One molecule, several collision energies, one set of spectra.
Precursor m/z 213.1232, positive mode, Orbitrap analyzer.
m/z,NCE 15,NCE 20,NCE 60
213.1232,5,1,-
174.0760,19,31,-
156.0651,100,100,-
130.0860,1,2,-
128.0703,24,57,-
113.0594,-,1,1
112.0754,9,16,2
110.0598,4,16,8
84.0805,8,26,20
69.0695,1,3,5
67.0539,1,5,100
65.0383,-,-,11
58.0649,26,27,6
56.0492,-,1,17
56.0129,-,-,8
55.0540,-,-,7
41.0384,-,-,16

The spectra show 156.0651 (C7H10NO3+) as the strongest signal at low energy, with 67.0539 (C5H7+) taking its place at high energy.
1. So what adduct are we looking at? [M+H]+
2. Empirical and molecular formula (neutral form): C10H16N2O3
3. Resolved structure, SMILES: O=C(O)C1CCN(C(=O)NC2CC2)CC1
